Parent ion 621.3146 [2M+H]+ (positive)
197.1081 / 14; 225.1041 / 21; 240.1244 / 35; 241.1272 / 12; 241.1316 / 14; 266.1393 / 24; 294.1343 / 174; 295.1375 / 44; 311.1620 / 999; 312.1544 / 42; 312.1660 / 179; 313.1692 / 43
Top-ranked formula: C16H18N6O
Any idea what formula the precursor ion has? C32H37N12O2+
How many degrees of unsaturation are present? 11
Top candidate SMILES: C1C(C(N)=O)CC1N(C)c1nn2c(C)nnc2c2ccccc12
MS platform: Bruker timsTOF Pro 2
Energy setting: 20/40/60 eV combined
CCS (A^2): 258.9
